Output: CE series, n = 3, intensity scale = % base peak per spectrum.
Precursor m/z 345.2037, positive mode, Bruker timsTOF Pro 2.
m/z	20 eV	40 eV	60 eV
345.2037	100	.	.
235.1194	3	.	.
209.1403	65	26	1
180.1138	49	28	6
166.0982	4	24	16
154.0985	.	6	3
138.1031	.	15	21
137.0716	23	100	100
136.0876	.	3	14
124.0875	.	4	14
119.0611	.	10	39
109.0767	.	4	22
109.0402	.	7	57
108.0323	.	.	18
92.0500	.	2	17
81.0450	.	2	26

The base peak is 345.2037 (C17H25N6O2+) when the collision energy is low and 137.0716 (C7H9N2O+) when it is high.
Precursor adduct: [M+H]+. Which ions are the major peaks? 209.1403 C10H17N4O+; 180.1138 C9H14N3O+; 166.0982 C8H12N3O+; 138.1031 C7H12N3+; 137.0716 C7H9N2O+; 136.0876 C7H10N3+; 124.0875 C6H10N3+; 119.0611 C7H7N2+. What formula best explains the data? C17H24N6O2. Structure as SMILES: CCCc1[nH]ncc1C(=O)N1CCOC(c2ccnc(N(C)C)n2)C1.
